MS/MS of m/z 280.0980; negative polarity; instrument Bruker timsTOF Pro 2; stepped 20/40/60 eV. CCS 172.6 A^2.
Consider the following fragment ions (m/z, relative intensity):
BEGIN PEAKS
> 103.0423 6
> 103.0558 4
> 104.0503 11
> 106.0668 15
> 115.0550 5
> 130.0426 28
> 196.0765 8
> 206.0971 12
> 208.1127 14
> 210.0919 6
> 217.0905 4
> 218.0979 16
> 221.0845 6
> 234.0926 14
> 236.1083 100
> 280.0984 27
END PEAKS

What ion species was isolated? [M-H]-
Which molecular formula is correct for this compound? C17H15NO3
Ring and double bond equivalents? 11
Title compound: 5-{bicyclo[4.2.0]octa-1,3,5-triene-7-amido}-2-methylbenzoic acid
Suggested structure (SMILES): c1cccc2c1C(C(=O)Nc1ccc(C)c(C(=O)O)c1)C2
